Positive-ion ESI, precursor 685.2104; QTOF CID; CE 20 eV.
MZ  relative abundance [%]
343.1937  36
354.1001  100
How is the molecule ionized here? [2M+Na]+
What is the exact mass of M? 331.1103
Formula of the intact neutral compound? C15H17N5O2S
